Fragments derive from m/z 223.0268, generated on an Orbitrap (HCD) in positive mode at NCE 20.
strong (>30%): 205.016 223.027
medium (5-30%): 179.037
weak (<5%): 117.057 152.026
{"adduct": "[M+H]+", "neutral_mass": "222.0196", "formula": "C10H7ClN2O2", "precursor_ion": "C10H8ClN2O2+", "fragments": "205.016 C10H6ClN2O+; 179.037 C9H8ClN2+", "smiles": "O=C(O)c1cn[nH]c1-c1ccccc1Cl", "name": "5-(2-chlorophenyl)-1H-pyrazole-4-carboxylic acid"}
